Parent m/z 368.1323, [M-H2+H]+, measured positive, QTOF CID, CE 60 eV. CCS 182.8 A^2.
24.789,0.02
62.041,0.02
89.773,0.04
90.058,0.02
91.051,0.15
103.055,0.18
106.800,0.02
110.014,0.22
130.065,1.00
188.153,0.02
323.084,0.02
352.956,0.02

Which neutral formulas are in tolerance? C21H23NO3S (+2.2 ppm), C8H20ClF4N9O (-2.4 ppm), C11H21F6N5S (-4.1 ppm), C10H24Cl2F3N7 (-4.2 ppm); 82 CHNOPSFCl formulas within 10 ppm
What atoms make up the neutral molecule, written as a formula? C21H23NO3S
Proposed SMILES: CCS(=O)(=O)c1cccc(CC(=O)N2Cc3ccccc3C3(CC3)C2)c1
Which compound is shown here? 1-{2',3'-dihydro-1'H-spiro[cyclopropane-1,4'-isoquinolin]-2'-yl}-2-[3-(ethanesulfonyl)phenyl]ethan-1-one
